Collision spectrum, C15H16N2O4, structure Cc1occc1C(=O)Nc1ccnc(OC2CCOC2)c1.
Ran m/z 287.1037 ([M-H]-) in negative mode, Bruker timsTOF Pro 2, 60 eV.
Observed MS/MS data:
67.0297 [4]
68.0156 [9]
80.0505 [4] "C5H6N-"
106.0651 [5]
107.0607 [2] "C6H7N2-"
108.0455 [4] "C6H6NO-"
109.0406 [100] "C5H5N2O-"
119.0498 [2] "C8H7O-"
133.0392 [3]
135.0189 [7]
144.0470 [5] "C9H6NO-"
149.0736 [3] "C8H9N2O-"
159.0534 [4]
159.0558 [2]
